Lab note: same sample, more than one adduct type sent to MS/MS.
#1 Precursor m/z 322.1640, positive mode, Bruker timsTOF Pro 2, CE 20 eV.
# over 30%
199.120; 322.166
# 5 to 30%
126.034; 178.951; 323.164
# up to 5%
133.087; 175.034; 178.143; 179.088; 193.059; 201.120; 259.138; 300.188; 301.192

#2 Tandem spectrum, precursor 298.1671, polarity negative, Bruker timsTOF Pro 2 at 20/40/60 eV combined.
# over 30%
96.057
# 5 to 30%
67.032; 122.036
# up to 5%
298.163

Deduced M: 299.1748 from 322.1640 as [M+Na]+; 299.1744 from 298.1671 as [M-H]-.
{"formula": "C16H21N5O", "fragments": "from the [M-H]- precursor, 122.036 C5H4N3O-, 96.057 C4H6N3-, 67.032 C3H3N2-", "smiles": "O=C(NCCN1CCc2ccccc2C1)NCc1cc[nH]n1"}
